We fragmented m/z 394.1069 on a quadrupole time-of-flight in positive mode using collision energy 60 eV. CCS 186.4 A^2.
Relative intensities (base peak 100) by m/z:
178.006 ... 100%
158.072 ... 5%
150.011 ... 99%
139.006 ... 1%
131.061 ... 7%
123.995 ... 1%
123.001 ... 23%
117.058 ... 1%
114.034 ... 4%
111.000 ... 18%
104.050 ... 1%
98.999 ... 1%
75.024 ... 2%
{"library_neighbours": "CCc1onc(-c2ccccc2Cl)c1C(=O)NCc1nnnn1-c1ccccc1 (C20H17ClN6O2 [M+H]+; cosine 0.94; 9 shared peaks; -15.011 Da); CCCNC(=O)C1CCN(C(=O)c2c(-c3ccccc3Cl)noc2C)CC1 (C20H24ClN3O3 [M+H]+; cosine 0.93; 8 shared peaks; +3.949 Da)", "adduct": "[M+H]+", "candidate_formulas": "C17H19N3O6S (+0.4 ppm), C20H16ClN5O2 (+0.9 ppm), C20H15N3O6 (+9.0 ppm); 152 CHNOPSFCl formulas within 10 ppm", "formula": "C20H16ClN5O2", "smiles": "Cc1onc(-c2ccccc2Cl)c1C(=O)NCc1ncnn1-c1ccccc1", "name": "3-(2-chlorophenyl)-5-methyl-N-[(1-phenyl-1H-1,2,4-triazol-5-yl)methyl]-1,2-oxazole-4-carboxamide"}
